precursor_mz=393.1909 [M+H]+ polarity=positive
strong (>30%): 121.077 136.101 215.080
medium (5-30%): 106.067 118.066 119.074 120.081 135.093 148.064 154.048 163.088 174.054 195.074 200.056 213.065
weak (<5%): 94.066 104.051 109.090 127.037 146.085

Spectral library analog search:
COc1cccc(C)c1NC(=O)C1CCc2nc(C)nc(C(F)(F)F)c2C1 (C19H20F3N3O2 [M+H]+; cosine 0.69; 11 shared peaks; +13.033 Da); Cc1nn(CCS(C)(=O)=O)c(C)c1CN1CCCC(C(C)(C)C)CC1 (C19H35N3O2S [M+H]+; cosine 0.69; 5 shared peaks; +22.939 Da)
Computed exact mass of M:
392.1824
Possible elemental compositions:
C17H24F4N4O2 (+0.2 ppm), C16H25N8O2P (-0.5 ppm), C22H24N4O3 (-3.1 ppm), C20H23F3N4O (+3.1 ppm), C16H30Cl2N6O (-5.6 ppm); 94 CHNOPSFCl formulas within 10 ppm
Which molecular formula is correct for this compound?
C20H23F3N4O
Connectivity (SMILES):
Cc1nc2c(c(C(F)(F)F)n1)CC(C(=O)Nc1cccc(N(C)C)c1C)CC2
MS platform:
Bruker timsTOF Pro 2
Collision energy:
60 eV
Collision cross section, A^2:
198.1
